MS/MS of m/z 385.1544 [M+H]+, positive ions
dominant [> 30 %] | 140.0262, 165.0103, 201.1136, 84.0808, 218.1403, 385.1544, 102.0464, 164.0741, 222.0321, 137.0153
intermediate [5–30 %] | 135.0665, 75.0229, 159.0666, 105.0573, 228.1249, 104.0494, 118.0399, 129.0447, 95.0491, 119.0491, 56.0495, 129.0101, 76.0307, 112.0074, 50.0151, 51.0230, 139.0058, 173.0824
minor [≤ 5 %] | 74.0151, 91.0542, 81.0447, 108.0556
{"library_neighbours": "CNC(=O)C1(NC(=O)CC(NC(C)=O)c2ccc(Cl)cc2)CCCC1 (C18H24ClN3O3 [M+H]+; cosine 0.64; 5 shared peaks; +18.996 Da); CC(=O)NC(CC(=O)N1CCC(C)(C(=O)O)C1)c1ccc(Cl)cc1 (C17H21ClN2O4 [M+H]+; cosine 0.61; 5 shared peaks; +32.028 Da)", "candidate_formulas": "C22H22F2N2S (-0.1 ppm), C10H23F3N4O8 (+0.8 ppm), C16H24N4O5S (+1.0 ppm), C19H21ClN6O (+1.5 ppm), C13H23ClF2N6O3 (-4.4 ppm); 58 CHNOPSFCl formulas within 5 ppm", "formula": "C19H21ClN6O", "fragments": "218.1403 C11H16N5+, 201.1136 C11H13N4+, 140.0262 C7H7ClN+, 135.0665 C6H7N4+, 84.0808 C5H10N+", "diagnostic_ions": "84.0808 = tetrahydropyridinium (piperidine type)", "name": "BTK IN-1", "smiles": "O=C(CNc1cccc(Cl)c1)NC1CCCN(c2ncnc3[nH]ccc23)C1", "instrument": "Orbitrap ID-X, MSn scans merged into one pseudo-MS2", "collision_energy": "stepped or merged NCE 20/40/45/60"}
